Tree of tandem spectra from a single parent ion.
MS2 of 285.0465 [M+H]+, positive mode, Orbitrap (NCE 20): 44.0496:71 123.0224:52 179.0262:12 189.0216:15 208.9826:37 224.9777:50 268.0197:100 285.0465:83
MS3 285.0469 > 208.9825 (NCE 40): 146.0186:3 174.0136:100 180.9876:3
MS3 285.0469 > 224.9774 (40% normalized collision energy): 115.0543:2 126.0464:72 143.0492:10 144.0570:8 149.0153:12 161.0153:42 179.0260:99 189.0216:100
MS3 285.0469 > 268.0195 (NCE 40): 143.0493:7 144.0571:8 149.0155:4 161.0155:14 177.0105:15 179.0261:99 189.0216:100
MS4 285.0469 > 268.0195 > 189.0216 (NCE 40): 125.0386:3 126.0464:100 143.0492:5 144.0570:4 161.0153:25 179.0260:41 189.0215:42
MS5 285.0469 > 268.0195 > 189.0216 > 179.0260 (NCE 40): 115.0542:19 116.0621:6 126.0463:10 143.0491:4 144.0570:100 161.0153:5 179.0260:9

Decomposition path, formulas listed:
C12H14ClN2O2S+ -(C2H8N2O)-> C10H6ClOS+
C12H14ClN2O2S+ -(C2H8N2)-> C10H6ClO2S+
C12H14ClN2O2S+ -(H3N)-> C12H11ClNO2S+
- What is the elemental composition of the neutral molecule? C12H13ClN2O2S
- Give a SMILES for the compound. NCCNS(=O)(=O)c1cccc2c(Cl)cccc12
- Compound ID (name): N-(2-Aminoethyl)-5-chloronaphthalene-1-sulfonamide
